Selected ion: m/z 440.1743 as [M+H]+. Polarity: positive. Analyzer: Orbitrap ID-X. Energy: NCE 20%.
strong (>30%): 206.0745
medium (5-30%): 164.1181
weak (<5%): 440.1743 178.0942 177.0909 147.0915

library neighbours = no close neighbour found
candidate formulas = C22H25N5O3S (-1.8 ppm), C22H31ClNO4P (-2.0 ppm), C22H22F5N3O (-2.9 ppm), C15H31F2NO9S (-4.0 ppm), C17H29NO12 (-4.4 ppm); 89 CHNOPSFCl formulas within 5 ppm
formula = C22H25N5O3S
fragments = 206.0745 C10H12N3S+; 164.1181 C9H14N3+
name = ETHYL 5-METHOXY-3-{[4-(PYRIDIN-2-YL)PIPERAZINE-1-CARBOTHIOYL]AMINO}-1H-INDOLE-2-CARBOXYLATE
smiles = c1cc(OC)cc2c(NC(=S)N3CCN(c4ccccn4)CC3)c(C(=O)OCC)[nH]c12
